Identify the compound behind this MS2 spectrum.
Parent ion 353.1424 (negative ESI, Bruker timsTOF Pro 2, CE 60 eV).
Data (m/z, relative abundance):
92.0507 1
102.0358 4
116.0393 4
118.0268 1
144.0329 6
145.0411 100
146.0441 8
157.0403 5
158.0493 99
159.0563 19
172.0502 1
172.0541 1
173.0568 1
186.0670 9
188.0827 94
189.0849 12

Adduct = [M-H]-
Neutral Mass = 354.1492
Precursor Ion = C19H18FN4O2-
Fragments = 188.0827 C10H10N3O-, 186.0670 C10H8N3O-, 145.0411 C8H5N2O-
Formula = C19H19FN4O2
Rdbe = 12
Groups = urea; benzene ring; pyrimidine; aryl fluoride
Smiles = CN(Cc1nc2ccccc2c(=O)[nH]1)C(=O)NCCc1ccc(F)cc1
